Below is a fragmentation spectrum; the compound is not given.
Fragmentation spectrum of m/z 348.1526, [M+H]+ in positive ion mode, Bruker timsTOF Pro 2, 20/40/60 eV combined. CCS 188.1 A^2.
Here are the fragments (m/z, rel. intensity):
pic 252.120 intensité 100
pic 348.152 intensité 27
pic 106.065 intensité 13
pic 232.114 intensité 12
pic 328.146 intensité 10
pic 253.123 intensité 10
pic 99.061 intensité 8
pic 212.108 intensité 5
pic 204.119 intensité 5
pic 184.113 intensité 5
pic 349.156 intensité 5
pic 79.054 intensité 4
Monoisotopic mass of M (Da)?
347.1445
Q: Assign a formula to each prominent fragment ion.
328.146 C18H19FN3O2+; 252.120 C14H16F2NO+; 106.065 C7H8N+; 99.061 C6H8F+; 79.054 C6H7+
Which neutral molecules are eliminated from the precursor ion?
FH (hydrogen fluoride) to 328.146
Which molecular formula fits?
C18H19F2N3O2
Equivalents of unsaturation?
10
Predicted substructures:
amide, benzene ring, pyrimidine
Best-matching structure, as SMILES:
O=C(Nc1cccc(Cn2cccnc2=O)c1)C1CCCC(F)(F)C1
Proper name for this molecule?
3,3-difluoro-N-{3-[(2-oxo-1,2-dihydropyrimidin-1-yl)methyl]phenyl}cyclohexane-1-carboxamide
